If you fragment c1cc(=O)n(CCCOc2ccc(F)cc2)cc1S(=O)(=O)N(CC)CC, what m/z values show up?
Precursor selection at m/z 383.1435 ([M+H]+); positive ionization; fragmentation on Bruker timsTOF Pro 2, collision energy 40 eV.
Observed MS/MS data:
{"ms2": [[70.066, 30], [78.035, 20], [80.050, 117], [96.045, 30], [98.097, 23], [106.066, 29], [108.045, 227], [124.040, 90], [125.040, 143], [134.061, 39], [135.068, 556], [136.043, 33], [136.076, 596], [151.063, 134], [151.123, 34], [152.071, 1000], [179.119, 84], [200.038, 292], [243.080, 67], [271.111, 456]]}
